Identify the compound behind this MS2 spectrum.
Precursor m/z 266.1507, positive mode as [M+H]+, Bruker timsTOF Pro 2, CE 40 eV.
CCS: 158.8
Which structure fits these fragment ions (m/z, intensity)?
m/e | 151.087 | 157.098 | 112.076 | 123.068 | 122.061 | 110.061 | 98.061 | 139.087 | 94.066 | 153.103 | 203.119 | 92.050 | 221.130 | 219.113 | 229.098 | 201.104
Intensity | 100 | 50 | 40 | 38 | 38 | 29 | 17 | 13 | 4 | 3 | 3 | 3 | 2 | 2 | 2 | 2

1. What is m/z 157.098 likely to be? C7H13N2O2+
2. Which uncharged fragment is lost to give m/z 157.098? C6H7NO
3. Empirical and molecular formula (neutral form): C13H19N3O3
4. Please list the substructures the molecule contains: amide; alcohol; methoxy; tertiary amine; pyridine; piperidine
5. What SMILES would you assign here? COc1ccnc(CN2CCC(O)(C(N)=O)CC2)c1
